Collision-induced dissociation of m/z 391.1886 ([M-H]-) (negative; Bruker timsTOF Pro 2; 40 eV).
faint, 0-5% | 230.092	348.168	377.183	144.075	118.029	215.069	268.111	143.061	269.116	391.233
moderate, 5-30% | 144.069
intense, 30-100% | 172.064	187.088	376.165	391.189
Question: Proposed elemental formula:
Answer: C21H24N6O2
Question: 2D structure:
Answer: COc1cccc(-c2nc(C(=O)NC3CCN(c4ncccn4)CC3)c(C)[nH]2)c1
